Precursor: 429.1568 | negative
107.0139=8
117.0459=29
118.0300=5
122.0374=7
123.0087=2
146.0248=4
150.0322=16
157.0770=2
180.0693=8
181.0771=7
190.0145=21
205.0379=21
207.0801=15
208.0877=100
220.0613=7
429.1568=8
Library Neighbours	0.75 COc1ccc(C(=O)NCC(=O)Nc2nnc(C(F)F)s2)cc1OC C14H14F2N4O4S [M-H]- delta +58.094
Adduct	[M-H]-
Formula	C24H22N4O4
Smiles	COc1ccc(C(=O)NCC(=O)Nc2ccc(-n3cnc4ccccc43)cc2)cc1OC
Instrument	Orbitrap ID-X, MSn scans merged into one pseudo-MS2
Collision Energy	NCE 20/30/40/60 merged
